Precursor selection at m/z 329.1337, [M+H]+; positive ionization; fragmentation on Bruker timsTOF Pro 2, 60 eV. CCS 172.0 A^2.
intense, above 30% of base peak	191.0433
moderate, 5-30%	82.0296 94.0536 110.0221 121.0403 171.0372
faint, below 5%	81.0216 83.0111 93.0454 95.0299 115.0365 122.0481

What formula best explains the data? C13H15F3N6O
Tentative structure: Cc1nn(CC(F)(F)F)cc1C(=O)Nc1nnc(C)n1C1CC1
